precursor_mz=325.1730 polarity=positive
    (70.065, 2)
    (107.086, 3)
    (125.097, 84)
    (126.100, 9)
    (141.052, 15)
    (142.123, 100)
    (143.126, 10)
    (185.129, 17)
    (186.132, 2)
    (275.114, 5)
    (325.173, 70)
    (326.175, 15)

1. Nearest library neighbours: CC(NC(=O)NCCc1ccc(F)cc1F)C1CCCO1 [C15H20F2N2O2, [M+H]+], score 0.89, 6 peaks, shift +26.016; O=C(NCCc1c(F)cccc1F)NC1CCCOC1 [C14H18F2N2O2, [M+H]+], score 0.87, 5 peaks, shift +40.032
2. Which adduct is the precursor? [M+H]+
3. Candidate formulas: C17H22F2N2O2 (+2.4 ppm), C13H29N2O3PS (+6.4 ppm), C16H24N2O5 (-8.6 ppm); 32 CHNOPSFCl formulas within 10 ppm
4. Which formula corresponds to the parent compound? C17H22F2N2O2
5. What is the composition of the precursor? C17H23F2N2O2+
6. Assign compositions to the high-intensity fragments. 185.129 C9H17N2O2+, 142.123 C8H16NO+, 141.052 C8H7F2+, 125.097 C8H13O+, 107.086 C8H11+
7. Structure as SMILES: CC(NC(=O)NC1C2CCOC2C1(C)C)c1ccc(F)c(F)c1
8. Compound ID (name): 1-[1-(3,4-difluorophenyl)ethyl]-3-{7,7-dimethyl-2-oxabicyclo[3.2.0]heptan-6-yl}urea
9. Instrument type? Bruker timsTOF Pro 2
10. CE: 20 eV
11. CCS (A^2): 172.9
